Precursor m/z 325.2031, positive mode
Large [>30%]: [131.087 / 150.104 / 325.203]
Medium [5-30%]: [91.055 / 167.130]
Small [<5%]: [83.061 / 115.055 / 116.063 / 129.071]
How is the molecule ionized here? [M+H]+. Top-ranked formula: C19H24N4O. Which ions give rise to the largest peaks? 167.130 C8H15N4+; 150.104 C8H12N3+; 131.087 C10H11+; 116.063 C9H8+; 91.055 C7H7+. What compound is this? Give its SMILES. CCc1nc2n(n1)CCCC2NC(=O)C1CCCc2ccccc21. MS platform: Bruker timsTOF Pro 2. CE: 20/40/60 eV combined. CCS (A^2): 179.0.
